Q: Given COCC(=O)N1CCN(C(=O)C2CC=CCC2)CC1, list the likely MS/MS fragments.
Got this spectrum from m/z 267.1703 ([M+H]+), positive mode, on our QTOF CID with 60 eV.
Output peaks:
intense, above 30% of base peak: 79.054 [C6H7+]	81.070 [C6H9+] | moderate, 5-30%: 77.039 [C6H5+]	70.065 [C4H8N+]	99.091 [C5H11N2+]	65.039 [C5H5+] | faint, below 5%: 87.092 [C4H11N2+]	116.069 [C5H10NO2+]	85.077 [C4H9N2+]	98.061 [C5H8NO+]	66.046 [C5H6+]	84.067 [C4H8N2+]	80.063 [C6H8+]
Ion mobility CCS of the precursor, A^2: 162.5
